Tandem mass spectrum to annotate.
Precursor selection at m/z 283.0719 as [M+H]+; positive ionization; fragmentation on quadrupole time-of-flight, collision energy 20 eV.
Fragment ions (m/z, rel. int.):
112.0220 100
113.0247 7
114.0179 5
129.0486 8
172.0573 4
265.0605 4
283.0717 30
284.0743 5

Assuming [M+H]+, subtracting the adduct gives 283.0719 - 1.0073 = 282.0646 Da for the neutral.
Elemental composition C13H12F2N2OS (+2.8 ppm, RDBE 8), picked from 46 formulas within 10 ppm.
Explained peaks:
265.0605 C13H11F2N2S+, loss of water (H2O)
172.0573 C8H8F2NO+, loss of C5H5NS
129.0486 C5H9N2S+, loss of C8H4F2O
112.0220 C5H6NS+, loss of C8H7F2NO
Fragment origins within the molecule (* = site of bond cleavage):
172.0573 *NC(=O)Cc1ccc(F)c(F)c1
129.0486 *NCCc1nccs1
112.0220 *CCc1nccs1
Note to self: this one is O=C(Cc1ccc(F)c(F)c1)NCCc1nccs1, C13H12F2N2OS.
